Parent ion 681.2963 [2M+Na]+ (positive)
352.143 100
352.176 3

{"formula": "C18H20FN3O2", "fragments": "352.143 C18H20FN3NaO2+", "rdbe": "10", "instrument": "Bruker timsTOF Pro 2", "collision_energy": "60 eV", "ccs": "244.6"}
